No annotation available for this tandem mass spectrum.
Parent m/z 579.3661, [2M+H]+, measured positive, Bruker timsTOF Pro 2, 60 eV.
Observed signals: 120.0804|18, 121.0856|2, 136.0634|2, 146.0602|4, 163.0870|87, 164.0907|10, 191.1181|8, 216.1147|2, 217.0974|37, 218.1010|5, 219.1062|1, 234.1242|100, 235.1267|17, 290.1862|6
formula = C16H23N3O2
smiles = CN1CCC(Nc2ccc(C(=O)NC(C)(C)C)cc2)C1=O
